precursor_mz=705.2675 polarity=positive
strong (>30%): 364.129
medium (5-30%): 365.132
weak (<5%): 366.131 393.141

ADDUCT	[2M+Na]+
NEUTRAL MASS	341.1394
FORMULA	C17H24ClNO4
INSTRUMENT	Bruker timsTOF Pro 2
COLLISION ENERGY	40 eV
CCS	259.2
